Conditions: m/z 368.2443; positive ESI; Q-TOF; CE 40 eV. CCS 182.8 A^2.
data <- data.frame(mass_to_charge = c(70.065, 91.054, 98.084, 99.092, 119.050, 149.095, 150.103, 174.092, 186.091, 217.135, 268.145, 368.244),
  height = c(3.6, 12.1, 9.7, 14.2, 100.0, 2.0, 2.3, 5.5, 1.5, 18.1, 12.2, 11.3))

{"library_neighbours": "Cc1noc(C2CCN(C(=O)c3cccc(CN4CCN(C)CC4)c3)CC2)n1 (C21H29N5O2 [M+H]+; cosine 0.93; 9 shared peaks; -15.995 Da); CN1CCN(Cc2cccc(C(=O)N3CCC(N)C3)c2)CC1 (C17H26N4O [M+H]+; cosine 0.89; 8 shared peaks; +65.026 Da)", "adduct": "[M+H]+", "candidate_formulas": "C21H29N5O (-0.5 ppm), C18H35F2NO2S (+3.7 ppm), C19H34N3O2P (-5.0 ppm); 24 CHNOPSFCl formulas within 10 ppm", "formula": "C21H29N5O", "rdbe": "10", "smiles": "CN1CCN(Cc2cccc(C(=O)N3CCCC(c4ccn[nH]4)C3)c2)CC1"}
